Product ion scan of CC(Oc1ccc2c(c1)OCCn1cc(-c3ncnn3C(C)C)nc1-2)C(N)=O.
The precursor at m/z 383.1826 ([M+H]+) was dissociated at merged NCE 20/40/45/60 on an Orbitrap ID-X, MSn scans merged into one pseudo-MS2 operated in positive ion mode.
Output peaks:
strong (>30%): 270.0993 [C13H12N5O2+] 383.1830 [C19H23N6O3+]
medium (5-30%): 172.0872 200.0934 [C10H10N5+] 212.0936 213.1015 [C13H13N2O+] 215.0820 242.0930 [C13H12N3O2+] 269.0916 341.1364 [C16H17N6O3+]
weak (<5%): 145.0762 228.0885
